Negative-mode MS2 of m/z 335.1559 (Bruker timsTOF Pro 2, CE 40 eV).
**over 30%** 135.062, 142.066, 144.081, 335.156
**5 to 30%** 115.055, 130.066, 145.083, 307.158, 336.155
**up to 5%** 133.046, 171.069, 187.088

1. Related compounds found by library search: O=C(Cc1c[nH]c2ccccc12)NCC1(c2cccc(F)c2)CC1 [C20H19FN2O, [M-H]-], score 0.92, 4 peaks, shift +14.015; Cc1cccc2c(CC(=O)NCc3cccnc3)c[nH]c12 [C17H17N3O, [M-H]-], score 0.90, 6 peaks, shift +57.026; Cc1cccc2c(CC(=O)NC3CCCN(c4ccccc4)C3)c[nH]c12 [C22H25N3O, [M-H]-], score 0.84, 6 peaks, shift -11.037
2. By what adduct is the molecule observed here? [M-H]-
3. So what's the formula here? C21H21FN2O
4. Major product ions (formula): 144.081 C10H10N-; 142.066 C10H8N-; 135.062 C9H8F-; 130.066 C9H8N-; 115.055 C9H7-
5. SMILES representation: c1ccc(C2(CNC(=O)Cc3c[nH]c4cc(C)ccc34)CC2)cc1F
